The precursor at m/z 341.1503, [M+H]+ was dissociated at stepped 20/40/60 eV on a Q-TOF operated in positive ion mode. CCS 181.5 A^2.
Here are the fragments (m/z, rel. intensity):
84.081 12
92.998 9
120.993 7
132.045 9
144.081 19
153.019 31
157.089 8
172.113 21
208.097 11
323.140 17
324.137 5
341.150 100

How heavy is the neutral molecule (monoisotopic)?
340.1423
Major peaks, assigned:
323.140 C19H19N2O3+; 208.097 C11H14NO3+; 172.113 C12H14N+; 153.019 C7H5O4+; 144.081 C10H10N+; 132.045 C8H6NO+; 92.998 C5HO2+; 84.081 C5H10N+
The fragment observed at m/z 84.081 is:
C5H10N+
Observed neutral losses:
H2O (water) to 323.140
Formula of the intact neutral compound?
C19H20N2O4
IHD?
11
Identify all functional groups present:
ester, amide, methoxy, tertiary amine, benzene ring, pyrrolidine, furan
Inferred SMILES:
COC(=O)c1coc(C(=O)N2CC3CCCN3Cc3ccccc32)c1
Putative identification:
methyl 5-{3,9-diazatricyclo[8.4.0.0,3,7]tetradeca-1(14),10,12-triene-9-carbonyl}furan-3-carboxylate
